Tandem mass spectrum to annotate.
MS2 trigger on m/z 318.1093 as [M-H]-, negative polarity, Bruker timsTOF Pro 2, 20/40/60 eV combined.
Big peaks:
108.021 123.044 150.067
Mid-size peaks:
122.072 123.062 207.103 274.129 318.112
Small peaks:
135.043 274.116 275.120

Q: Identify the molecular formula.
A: C15H17N3O5
Q: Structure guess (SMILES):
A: COc1cccc(OC(C)CNC(=O)c2cc(C(=O)O)n[nH]2)c1
Q: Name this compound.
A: 5-{[2-(3-methoxyphenoxy)propyl]carbamoyl}-1H-pyrazole-3-carboxylic acid
